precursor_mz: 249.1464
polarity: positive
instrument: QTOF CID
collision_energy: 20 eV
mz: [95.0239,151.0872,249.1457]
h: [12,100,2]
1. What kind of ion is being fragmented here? [M+H]+
2. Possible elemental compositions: C11H16N6O (+2.3 ppm), C10H21ClN4O (-5.1 ppm), C10H20N2O5 (+7.7 ppm), C13H22F2S (-7.7 ppm), C15H20O3 (-8.5 ppm); 11 CHNOPSFCl formulas within 10 ppm
3. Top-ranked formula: C11H16N6O
4. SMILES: Cc1nc(NC(=O)c2cnn(CC(C)C)c2)n[nH]1
